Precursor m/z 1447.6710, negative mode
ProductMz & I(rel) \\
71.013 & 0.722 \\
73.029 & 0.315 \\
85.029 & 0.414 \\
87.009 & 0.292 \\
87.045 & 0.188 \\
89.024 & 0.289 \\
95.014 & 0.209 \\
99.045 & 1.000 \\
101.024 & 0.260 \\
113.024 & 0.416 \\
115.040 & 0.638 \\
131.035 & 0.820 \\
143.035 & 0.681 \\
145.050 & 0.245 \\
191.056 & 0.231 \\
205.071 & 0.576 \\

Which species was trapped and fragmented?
[M-H]-
Neutral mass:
1448.6824
What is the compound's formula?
C69H108O32
Fragment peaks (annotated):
205.071 C8H13O6-, 143.035 C6H7O4-, 131.035 C5H7O4-, 115.040 C5H7O3-, 113.024 C5H5O3-, 99.045 C5H7O2-, 85.029 C4H5O2-, 71.013 C3H3O2-
Are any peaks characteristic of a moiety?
113.024 = hexuronic-acid or hexose ring fragment
So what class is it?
Prenol lipids / Terpene glycosides
Biosynthesis-based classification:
Terpenoids / Triterpenoids / Oleanane triterpenoids
Annotation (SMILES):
CC=C(C)C(=O)OC1C(OC(=O)C(C)=CC)C23C(O)CC4(C)C5(C)CCC6C(C)(C)C(OC7OC(C(=O)O)C(O)C(OC8OC(CO)C(O)C(O)C8OC8OC(C)C(O)C(O)C8OC8OCC(O)C(O)C8O)C7OC7OC(CO)C(O)C(O)C7O)CCC6(C)C5CCC4(OC2O)C3CC1(C)C
Organisms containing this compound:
Maesa japonica
Which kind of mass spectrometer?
Orbitrap ID-X
Energy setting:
NCE 45%
